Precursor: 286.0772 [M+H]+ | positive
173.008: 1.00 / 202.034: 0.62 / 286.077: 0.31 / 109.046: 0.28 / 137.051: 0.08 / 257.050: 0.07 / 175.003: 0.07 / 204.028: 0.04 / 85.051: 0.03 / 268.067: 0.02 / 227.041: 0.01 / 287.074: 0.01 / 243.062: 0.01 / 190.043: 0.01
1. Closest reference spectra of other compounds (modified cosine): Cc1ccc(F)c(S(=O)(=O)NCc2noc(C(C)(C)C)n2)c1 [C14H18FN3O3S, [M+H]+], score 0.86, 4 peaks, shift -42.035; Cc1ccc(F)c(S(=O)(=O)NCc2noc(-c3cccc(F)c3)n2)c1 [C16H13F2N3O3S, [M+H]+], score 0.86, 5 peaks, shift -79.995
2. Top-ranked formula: C10H12FN5O2S
3. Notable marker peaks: 109.046 = fluorobenzyl
4. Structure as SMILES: Cc1cc(S(=O)(=O)NCc2nnnn2C)ccc1F
5. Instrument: Bruker timsTOF Pro 2
6. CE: 20 eV
7. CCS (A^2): 162.3
